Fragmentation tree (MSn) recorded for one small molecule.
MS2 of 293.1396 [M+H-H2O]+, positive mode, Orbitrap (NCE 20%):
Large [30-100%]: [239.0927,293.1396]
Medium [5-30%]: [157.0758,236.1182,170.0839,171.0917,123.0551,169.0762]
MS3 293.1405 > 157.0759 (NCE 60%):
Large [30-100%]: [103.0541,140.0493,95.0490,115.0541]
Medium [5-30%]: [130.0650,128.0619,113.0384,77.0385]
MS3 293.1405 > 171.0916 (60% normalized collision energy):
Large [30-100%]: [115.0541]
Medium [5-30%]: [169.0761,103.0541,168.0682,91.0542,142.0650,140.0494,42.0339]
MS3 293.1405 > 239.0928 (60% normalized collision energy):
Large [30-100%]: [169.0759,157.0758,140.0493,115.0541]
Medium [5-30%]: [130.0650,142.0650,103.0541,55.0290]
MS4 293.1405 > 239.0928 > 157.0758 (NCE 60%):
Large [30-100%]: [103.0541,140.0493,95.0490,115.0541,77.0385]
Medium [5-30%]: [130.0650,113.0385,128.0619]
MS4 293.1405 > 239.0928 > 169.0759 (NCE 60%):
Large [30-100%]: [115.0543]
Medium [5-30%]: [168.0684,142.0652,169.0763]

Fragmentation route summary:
C17H17N4O+ -(C7H8N2O)-> C10H9N2+
C17H17N4O+ -(C6H6N2O)-> C11H11N2+
C17H17N4O+ -(C4H6)-> C13H11N4O+ -(C3H2N2O)-> C10H9N2+
C17H17N4O+ -(C4H6)-> C13H11N4O+ -(C2H2N2O)-> C11H9N2+
formula	C17H18N4O2
smiles	C(c1nc(CC2CC2)no1)n1cc(C(O)c2ccccc2)cn1
